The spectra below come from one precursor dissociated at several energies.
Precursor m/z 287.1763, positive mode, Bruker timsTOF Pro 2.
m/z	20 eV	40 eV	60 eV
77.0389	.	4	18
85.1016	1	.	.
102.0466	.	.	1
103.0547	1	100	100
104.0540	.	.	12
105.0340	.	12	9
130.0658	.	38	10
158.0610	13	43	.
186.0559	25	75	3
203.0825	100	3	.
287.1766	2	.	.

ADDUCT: [M+H]+
FRAGMENTS: 203.0825 C11H11N2O2+, 186.0559 C11H8NO2+, 158.0610 C10H8NO+, 130.0658 C9H8N+, 77.0389 C6H5+
FORMULA: C17H22N2O2
SMILES: CCC(C)(CC)NC(=O)Cc1coc(-c2ccccc2)n1
NAME: N-(3-methylpentan-3-yl)-2-(2-phenyl-1,3-oxazol-4-yl)acetamide
